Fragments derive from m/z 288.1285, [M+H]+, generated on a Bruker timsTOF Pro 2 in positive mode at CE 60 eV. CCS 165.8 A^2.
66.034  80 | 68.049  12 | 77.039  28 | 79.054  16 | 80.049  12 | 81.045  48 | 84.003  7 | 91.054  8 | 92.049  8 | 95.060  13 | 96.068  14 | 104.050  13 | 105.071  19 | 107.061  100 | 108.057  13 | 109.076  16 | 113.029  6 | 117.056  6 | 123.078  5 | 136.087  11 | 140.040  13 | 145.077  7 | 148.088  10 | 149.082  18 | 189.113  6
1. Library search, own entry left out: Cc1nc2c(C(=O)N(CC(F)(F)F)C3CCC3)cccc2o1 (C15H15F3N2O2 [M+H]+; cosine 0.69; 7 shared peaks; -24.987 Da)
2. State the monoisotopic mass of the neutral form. 287.1205
3. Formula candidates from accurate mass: C10H20ClF2N3O2 (0.0 ppm), C14H17N5S (+2.6 ppm), C10H22FNO5S (+3.3 ppm), C13H21NO4S (+7.3 ppm), C16H18ClN3 (+8.0 ppm); 25 CHNOPSFCl formulas within 10 ppm
4. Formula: C14H17N5S
5. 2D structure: Cc1cc(Sc2nnc(C3CC3)n2C2CC2)nc(C)n1
